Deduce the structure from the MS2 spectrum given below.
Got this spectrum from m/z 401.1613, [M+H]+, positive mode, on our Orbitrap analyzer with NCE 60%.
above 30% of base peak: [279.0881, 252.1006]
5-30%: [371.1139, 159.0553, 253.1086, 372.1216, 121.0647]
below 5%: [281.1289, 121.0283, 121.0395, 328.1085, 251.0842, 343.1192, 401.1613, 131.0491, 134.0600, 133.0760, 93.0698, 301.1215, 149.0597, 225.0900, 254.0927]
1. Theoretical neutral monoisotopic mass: 400.1535
2. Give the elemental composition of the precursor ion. C23H21N4O3+
3. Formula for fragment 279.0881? C15H11N4O2+
4. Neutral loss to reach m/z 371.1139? C2H6
5. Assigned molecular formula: C23H20N4O3
6. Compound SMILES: CCOc1ccccc1C(=O)Nc1ccc(-n2c(C)nc3ncccc3c2=O)cc1
